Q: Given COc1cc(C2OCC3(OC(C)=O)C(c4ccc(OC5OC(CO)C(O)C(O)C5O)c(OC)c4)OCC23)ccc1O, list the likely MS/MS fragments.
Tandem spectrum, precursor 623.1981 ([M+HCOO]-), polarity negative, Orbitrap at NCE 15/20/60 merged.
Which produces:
59.0137(16) [C2H3O2-]
134.0373(4) [C8H6O2-]
136.0166(22) [C7H4O3-]
151.0401(32) [C8H7O3-]
188.0476(7) [C11H8O3-]
265.0494(16)
280.0728(21)
415.1374(100) [C22H23O8-]
